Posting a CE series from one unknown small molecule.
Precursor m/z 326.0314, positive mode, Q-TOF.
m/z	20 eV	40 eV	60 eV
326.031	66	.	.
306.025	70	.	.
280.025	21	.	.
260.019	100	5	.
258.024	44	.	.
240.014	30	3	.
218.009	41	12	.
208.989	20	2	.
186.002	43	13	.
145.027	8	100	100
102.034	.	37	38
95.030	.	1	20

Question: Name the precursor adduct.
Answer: [M+H]+
Question: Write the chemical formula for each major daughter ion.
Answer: 306.025 C11H10F2NO5S+; 280.025 C10H9F3NO3S+; 186.002 C7H5FNO2S+; 145.027 C7H4F3+
Question: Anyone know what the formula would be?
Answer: C11H10F3NO5S
Question: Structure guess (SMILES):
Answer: O=C(O)C1(O)CN(S(=O)(=O)c2ccccc2C(F)(F)F)C1
